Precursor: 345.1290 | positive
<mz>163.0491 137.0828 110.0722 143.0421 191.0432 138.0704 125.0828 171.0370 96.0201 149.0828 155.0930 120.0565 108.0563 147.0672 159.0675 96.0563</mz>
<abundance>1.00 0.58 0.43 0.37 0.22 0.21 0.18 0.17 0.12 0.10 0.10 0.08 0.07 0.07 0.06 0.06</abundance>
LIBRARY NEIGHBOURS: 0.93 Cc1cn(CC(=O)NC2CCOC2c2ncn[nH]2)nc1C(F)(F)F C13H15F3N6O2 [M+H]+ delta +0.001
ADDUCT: [M+H]+
FORMULA: C13H15F3N6O2
SMILES: Cc1cc(C(F)(F)F)nn1CC(=O)NC1CCOC1c1ncn[nH]1
NAME: 2-[5-methyl-3-(trifluoromethyl)-1H-pyrazol-1-yl]-N-[(2R,3S)-2-(1H-1,2,4-triazol-5-yl)oxolan-3-yl]acetamide
INSTRUMENT: Bruker timsTOF Pro 2
COLLISION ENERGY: 40 eV
CCS: 168.0
